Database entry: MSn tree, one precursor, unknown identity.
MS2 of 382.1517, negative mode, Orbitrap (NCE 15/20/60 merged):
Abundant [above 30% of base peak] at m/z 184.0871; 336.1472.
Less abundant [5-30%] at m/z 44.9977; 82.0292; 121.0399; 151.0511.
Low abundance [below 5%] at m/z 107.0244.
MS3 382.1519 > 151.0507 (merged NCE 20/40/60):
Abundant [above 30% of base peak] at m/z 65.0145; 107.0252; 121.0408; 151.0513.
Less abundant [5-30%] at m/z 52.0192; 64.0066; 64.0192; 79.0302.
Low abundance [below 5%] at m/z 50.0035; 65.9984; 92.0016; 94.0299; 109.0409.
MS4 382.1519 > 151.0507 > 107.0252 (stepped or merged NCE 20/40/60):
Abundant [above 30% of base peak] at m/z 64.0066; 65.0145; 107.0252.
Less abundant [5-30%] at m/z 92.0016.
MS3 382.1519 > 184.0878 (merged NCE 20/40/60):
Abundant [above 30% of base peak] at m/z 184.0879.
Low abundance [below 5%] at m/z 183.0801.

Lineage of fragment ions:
C19H20N5O4- -(C12H13N3O2)-> C7H7N2O2- -(C2H4O)-> C5H3N2O-
C19H20N5O4- -(C8H10N2O4)-> C11H10N3-
{"adduct": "[M+HCOO]-", "formula": "C18H19N5O2", "smiles": "Cc1oncc1C(=O)NCCn1nc(-c2ccccn2)cc1C1CC1"}
